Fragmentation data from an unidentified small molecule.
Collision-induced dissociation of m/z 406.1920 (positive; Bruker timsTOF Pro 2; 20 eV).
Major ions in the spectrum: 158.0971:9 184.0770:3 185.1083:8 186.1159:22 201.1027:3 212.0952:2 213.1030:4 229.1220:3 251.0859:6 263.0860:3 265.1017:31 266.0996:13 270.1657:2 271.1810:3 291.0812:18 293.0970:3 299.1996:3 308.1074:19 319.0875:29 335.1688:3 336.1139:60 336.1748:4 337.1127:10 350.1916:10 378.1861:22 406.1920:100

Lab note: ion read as [M+H]+, so M = 406.1920 - 1.0073 = 405.1847 Da.
Formula: C19H27N5O3S, +3.1 ppm, RDBE 9 (one of 103 candidates at 10 ppm).
Main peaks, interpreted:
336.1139 C14H18N5O3S+, loss of C5H10
319.0875 C14H15N4O3S+, loss of C5H13N
Which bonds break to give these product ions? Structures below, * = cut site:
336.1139 *NC(=O)c1nnn(-c2cccc3c2CCN(S(C)(=O)=O)C3)c1C
319.0875 *C(=O)c1nnn(-c2cccc3c2CCN(S(C)(=O)=O)C3)c1C
We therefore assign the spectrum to CCC(CC)NC(=O)c1nnn(-c2cccc3c2CCN(S(C)(=O)=O)C3)c1C, a compound of formula C19H27N5O3S.
